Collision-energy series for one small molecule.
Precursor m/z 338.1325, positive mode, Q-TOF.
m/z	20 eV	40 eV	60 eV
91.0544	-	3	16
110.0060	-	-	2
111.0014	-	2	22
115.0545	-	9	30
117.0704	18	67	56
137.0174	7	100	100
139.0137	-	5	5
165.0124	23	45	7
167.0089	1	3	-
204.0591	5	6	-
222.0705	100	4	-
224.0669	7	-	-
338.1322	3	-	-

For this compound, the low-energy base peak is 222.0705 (C10H12N3OS+) and the high-energy base peak is 137.0174 (C6H5N2S+).
- Adduct: [M+H]+
- Assign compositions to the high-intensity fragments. 222.0705 C10H12N3OS+, 165.0124 C7H5N2OS+, 137.0174 C6H5N2S+, 117.0704 C9H9+, 115.0545 C9H7+, 91.0544 C7H7+
- Proposed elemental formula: C19H19N3OS
- Output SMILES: O=C(Cc1cn2ccsc2n1)N(C1CC1)C1CCc2ccccc21
